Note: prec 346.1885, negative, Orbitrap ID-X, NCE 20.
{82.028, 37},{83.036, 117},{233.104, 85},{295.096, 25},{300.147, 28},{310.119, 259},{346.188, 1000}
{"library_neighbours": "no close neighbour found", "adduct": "[M-H]-", "candidate_formulas": "C17H25N5O3 (+0.1 ppm), C14H29ClF3N3O (+1.9 ppm), C13H29F3N3O2P (+2.4 ppm); 13 CHNOPSFCl formulas within 5 ppm", "formula": "C17H25N5O3", "fragments": "233.104 C11H13N4O2-, 83.036 C2H3N4-, 82.028 C2H2N4-", "smiles": "CCOc1cc(CNc2ncn[nH]2)ccc1OCC(=O)NC(C)(C)C"}
